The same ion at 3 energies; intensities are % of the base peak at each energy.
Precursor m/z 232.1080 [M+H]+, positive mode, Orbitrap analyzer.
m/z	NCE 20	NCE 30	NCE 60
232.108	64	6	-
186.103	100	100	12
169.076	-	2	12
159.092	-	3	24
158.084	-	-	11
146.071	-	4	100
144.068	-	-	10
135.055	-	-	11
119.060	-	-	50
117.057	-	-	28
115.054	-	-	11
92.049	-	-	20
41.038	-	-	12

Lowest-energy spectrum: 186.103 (C11H12N3+) on top. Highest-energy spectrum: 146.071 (C8H8N3+) on top.
FRAGMENTS	186.103 C11H12N3+, 169.076 C11H9N2+, 158.084 C10H10N2+, 146.071 C8H8N3+, 41.038 C3H5+
FORMULA	C12H13N3O2
SMILES	Cc1cnc2c(c1)c(C1CC1)nn2CC(=O)O
